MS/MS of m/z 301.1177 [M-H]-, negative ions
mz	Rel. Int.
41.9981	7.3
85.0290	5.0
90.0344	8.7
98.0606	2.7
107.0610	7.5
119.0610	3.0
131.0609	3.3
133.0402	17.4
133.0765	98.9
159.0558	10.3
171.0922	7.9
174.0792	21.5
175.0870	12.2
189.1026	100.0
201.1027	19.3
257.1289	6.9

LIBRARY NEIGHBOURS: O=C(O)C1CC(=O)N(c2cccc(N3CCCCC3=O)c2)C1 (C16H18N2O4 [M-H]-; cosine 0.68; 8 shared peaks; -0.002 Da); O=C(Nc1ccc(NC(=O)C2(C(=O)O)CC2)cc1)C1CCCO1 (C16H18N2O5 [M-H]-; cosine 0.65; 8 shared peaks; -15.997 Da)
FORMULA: C16H18N2O4
FRAGMENTS: 189.1026 C11H13N2O-; 174.0792 C10H10N2O-; 133.0765 C8H9N2-
SMILES: O=C1CCCCN1c1cccc(NC(=O)C2(C(=O)O)CC2)c1
INSTRUMENT: Orbitrap ID-X
COLLISION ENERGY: 60% (normalized)
